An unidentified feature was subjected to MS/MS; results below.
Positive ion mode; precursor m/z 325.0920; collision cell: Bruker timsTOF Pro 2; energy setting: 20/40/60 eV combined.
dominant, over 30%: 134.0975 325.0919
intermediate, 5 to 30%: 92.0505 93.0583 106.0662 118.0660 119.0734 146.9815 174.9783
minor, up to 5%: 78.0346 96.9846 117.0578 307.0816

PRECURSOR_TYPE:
[M+H]+
Neutral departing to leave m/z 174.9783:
C9H14N2
Molecular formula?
C16H15ClF2N2O
How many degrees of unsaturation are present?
9
Resolved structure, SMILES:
CC(C)C(NC(=O)c1cc(F)c(F)cc1Cl)c1ccccn1
Q: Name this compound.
2-chloro-4,5-difluoro-N-[2-methyl-1-(pyridin-2-yl)propyl]benzamide
